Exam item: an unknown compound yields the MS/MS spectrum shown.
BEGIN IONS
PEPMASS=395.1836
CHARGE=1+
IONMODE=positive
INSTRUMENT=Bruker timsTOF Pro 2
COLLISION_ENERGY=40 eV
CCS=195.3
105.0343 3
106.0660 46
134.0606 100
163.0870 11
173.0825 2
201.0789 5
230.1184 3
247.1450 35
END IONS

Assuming [M+H]+, subtracting the adduct gives 395.1836 - 1.0073 = 394.1763 Da for the neutral.
We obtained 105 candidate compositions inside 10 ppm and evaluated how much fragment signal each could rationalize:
C17H23FN6O4 -0.4 ppm, 100%
C18H27N4O4P -1.7 ppm, 100%
C19H27ClN4O3 -2.1 ppm, 100%
C20H22N6O3 +2.5 ppm, 100%
C20H30N2O2S2 +3.7 ppm, 100%
Candidate C20H22N6O3 preferred (+2.5 ppm, RDBE 13); candidates such as C17H23FN6O4 achieve the same coverage only with more heteroatom kinds.
Annotated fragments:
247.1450 C14H19N2O2+, loss of C6H4N4O
201.0789 C10H9N4O+, loss of C10H14N2O2
163.0870 C9H11N2O+, loss of C11H12N4O2
134.0606 C8H8NO+, loss of C12H15N5O2
106.0660 C7H8N+, loss of C13H15N5O3
Record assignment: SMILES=N1(Cc2ccc(C(N)=O)cc2)CCC(OC)(c2nc(-c3cnccn3)no2)CC1; formula=C20H22N6O3
